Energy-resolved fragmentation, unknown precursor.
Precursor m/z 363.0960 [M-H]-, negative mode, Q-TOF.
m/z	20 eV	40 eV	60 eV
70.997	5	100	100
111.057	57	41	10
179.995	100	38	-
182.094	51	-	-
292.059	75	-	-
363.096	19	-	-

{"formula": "C16H20N4O2S2", "smiles": "CCNC(=O)N1CCC(NC(=O)c2sc(-c3ccsc3)nc2C)C1", "name": "N-[1-(ethylcarbamoyl)pyrrolidin-3-yl]-4-methyl-2-(thiophen-3-yl)-1,3-thiazole-5-carboxamide"}
